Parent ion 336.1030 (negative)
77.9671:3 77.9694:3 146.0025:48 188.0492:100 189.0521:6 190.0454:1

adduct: [M-H]-
formula: C15H19N3O4S
smiles: CC(C)n1cnc(S(=O)(=O)NCc2ccc(CC(=O)O)cc2)c1
name: 2-(4-{[1-(propan-2-yl)-1H-imidazole-4-sulfonamido]methyl}phenyl)acetic acid
instrument: Bruker timsTOF Pro 2
collision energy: 40 eV
ccs: 170.4
